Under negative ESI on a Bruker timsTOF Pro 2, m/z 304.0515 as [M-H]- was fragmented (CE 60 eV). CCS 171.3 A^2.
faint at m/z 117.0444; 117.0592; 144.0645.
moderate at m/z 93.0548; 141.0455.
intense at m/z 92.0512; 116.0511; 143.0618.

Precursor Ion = C12H10N5O3S-
Formula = C12H11N5O3S
Smiles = Cc1nc(NS(=O)(=O)c2cnn(-c3ccccc3)c2)no1
